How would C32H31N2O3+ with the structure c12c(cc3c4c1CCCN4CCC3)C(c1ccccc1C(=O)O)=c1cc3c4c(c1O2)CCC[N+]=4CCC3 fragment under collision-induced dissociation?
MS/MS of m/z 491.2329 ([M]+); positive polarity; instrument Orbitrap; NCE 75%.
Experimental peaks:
over 30%: 491.2346 / 463.2037
5 to 30%: 419.2138 / 391.1821 / 435.1723 / 447.2446 / 462.1964 / 475.2030
up to 5%: 461.1880 / 417.1984 / 403.1830 / 55.0541 / 489.2190 / 84.0807 / 98.0601 / 447.1737
